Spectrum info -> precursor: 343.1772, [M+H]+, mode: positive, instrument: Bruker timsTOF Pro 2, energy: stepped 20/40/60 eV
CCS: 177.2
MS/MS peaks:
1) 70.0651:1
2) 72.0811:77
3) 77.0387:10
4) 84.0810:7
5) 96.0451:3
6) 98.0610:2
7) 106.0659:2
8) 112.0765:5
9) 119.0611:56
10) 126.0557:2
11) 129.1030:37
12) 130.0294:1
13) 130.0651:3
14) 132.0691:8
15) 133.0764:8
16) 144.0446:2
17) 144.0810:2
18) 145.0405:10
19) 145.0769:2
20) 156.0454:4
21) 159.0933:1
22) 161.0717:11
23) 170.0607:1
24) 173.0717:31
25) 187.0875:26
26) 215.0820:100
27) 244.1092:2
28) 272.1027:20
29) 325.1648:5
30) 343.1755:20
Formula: C18H22N4O3
Smiles: O=C(CCCc1nc(-c2ccccc2)no1)NCC(=O)N1CCCC1
